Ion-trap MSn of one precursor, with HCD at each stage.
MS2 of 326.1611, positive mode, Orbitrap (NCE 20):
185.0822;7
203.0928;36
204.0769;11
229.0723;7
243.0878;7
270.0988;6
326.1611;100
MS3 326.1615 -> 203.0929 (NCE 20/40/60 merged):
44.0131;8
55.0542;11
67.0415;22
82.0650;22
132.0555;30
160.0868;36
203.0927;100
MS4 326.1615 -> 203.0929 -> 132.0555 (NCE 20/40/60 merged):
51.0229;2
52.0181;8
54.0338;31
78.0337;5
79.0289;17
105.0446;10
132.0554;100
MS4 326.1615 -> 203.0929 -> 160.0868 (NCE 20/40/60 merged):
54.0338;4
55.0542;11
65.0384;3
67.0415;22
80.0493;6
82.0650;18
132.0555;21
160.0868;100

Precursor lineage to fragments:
C17H20N5O2+ -(C7H9NO)-> C10H11N4O+ -(C3H5NO)-> C7H6N3+
C17H20N5O2+ -(C7H9NO)-> C10H11N4O+ -(CHNO)-> C9H10N3+
{"adduct": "[M+H]+", "formula": "C17H19N5O2", "smiles": "CC(C)(C)c1cc(NC(=O)c2ccc3nc(C4CC4)cn3n2)on1"}
